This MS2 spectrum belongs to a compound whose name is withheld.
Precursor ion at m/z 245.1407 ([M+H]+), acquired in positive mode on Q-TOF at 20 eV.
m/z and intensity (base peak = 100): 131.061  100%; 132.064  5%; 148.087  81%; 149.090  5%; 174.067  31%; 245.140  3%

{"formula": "C13H16N4O", "smiles": "C(=O)(NCC(=C)C)NCc1cn2ccccc2n1"}
